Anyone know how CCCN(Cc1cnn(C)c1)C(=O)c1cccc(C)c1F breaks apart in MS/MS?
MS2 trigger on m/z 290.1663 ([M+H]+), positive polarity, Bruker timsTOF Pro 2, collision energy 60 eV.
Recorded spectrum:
[68.049,0.036] <C4H6N+> | [83.030,0.221] | [89.039,0.051] <C7H5+> | [95.061,1.000] <C5H7N2+> | [109.045,0.605] <C7H6F+> | [116.050,0.023] | [137.040,0.339] <C8H6FO+>
